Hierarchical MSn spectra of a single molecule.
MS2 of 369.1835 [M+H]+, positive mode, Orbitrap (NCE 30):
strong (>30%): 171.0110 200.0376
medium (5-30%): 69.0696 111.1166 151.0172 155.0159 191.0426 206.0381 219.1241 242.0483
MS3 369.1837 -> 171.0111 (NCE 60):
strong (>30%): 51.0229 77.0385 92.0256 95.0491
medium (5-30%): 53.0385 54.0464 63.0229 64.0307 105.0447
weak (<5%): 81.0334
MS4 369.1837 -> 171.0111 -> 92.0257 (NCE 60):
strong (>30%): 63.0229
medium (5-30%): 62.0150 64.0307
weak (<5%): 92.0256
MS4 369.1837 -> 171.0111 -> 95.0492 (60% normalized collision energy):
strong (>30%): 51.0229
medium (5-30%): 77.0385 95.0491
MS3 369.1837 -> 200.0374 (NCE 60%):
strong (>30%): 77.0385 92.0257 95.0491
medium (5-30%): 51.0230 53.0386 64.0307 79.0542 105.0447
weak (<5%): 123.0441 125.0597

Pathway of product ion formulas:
C18H29N2O4S+ -(C11H22N2O)-> C7H7O3S+ -(CH3O2S)-> C6H4O+
C18H29N2O4S+ -(C11H22N2O)-> C7H7O3S+ -(CO2S)-> C6H7O+
C18H29N2O4S+ -(C10H19NO)-> C8H10NO3S+
{"formula": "C18H28N2O4S", "smiles": "COc1ccc(S(=O)(=O)NCCC(=O)NC2CCCCCCC2)cc1"}
